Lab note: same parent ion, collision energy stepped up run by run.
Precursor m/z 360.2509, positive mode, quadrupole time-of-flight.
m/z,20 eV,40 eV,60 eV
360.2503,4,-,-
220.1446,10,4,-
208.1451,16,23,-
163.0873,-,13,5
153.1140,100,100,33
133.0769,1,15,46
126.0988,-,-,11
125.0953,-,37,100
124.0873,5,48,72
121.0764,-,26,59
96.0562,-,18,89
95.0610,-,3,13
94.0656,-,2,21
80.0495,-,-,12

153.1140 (C7H13N4+) dominates at low energy and 125.0953 (C8H13O+) at high energy.
Ion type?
[M+H]+
Fragment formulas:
208.1451 C11H18N3O+, 163.0873 C9H11N2O+, 153.1140 C7H13N4+, 133.0769 C8H9N2+, 125.0953 C8H13O+, 124.0873 C6H10N3+, 121.0764 C7H9N2+, 96.0562 C4H6N3+
Molecular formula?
C18H29N7O
Inferred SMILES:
C(C)n1nnc(C)c1CNCC1CCC(=O)N(CC)C1c1cnn(C)c1
